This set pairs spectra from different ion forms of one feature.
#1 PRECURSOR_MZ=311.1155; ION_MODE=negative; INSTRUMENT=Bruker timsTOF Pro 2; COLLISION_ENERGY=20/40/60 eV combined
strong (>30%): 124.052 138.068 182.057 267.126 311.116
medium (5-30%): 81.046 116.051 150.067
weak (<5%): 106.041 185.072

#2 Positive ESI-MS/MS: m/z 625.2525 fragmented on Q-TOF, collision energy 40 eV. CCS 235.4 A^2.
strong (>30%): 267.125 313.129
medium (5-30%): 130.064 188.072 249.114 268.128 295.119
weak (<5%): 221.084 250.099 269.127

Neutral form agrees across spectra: 312.1228 from 311.1155 as [M-H]-; 312.1226 from 625.2525 as [2M+H]+.
- Assigned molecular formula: C16H16N4O3
- Fragment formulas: from the [M-H]- precursor, 267.126 C15H15N4O-, 182.057 C7H8N3O3-, 138.068 C6H8N3O-, 124.052 C5H6N3O-, 116.051 C8H6N-
- Please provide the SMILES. Cc1cc(C(=O)NC(Cc2c[nH]c3ccccc23)C(=O)O)n[nH]1
